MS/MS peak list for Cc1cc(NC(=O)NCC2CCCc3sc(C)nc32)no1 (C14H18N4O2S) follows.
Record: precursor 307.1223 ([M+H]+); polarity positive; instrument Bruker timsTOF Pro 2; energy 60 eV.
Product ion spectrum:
91.0541, 100
125.0386, 78
97.0106, 44 (C5H5S+)
166.0688, 43 (C9H12NS+)
69.9919, 29
81.0695, 27
150.0373, 14 (C8H8NS+)
79.0538, 12
108.0807, 10
83.0235, 9 (C3H3N2O+)
152.0527, 9 (C8H10NS+)
164.0532, 9 (C9H10NS+)
Ion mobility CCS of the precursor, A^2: 170.9
